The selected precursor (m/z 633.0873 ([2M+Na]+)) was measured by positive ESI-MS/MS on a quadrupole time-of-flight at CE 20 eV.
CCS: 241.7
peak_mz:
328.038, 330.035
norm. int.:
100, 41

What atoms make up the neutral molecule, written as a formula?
C12H16ClNO4S
Interpreted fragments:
328.038 C12H16ClNNaO4S+
